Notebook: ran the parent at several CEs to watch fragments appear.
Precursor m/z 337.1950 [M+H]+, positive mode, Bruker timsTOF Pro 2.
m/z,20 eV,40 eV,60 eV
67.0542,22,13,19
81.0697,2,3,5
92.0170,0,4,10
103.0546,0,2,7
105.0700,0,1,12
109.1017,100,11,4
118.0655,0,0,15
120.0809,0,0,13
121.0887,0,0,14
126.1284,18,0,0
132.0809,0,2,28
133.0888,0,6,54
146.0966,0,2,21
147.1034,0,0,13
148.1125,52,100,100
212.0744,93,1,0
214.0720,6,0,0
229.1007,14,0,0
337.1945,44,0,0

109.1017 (C8H13+) rules the low-energy spectrum, and 148.1125 (C10H14N+) rules the high-energy one.
Fragments: 229.1007 C10H17N2O2S+, 212.0744 C10H14NO2S+, 148.1125 C10H14N+, 147.1034 C10H13N+, 146.0966 C10H12N+, 133.0888 C9H11N+, 132.0809 C9H10N+, 126.1284 C8H16N+
Formula: C18H28N2O2S
Smiles: CC(NC1CCC12CCCC2)c1ccc(S(=O)(=O)N(C)C)cc1
